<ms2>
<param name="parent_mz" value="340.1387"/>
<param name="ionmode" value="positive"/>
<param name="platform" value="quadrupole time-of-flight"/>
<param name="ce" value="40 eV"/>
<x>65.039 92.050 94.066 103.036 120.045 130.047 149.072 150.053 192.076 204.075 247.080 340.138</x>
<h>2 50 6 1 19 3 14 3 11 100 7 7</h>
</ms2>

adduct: [M+H]+
formula: C15H16F3N5O
smiles: Cc1cccc(C(=O)NCc2nnc3n2CCC(C(F)(F)F)C3)n1
name: 6-methyl-N-{[7-(trifluoromethyl)-5H,6H,7H,8H-[1,2,4]triazolo[4,3-a]pyridin-3-yl]methyl}pyridine-2-carboxamide
